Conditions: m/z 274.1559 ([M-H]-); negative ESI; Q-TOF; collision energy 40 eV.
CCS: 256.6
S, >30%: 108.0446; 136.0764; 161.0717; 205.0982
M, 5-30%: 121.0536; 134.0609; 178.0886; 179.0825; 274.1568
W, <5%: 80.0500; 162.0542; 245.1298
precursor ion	C15H20N3O2-
formula	C15H21N3O2
smiles	CCc1nc(O)c(C(=O)NC2CC3(C2)CC3N)cc1C
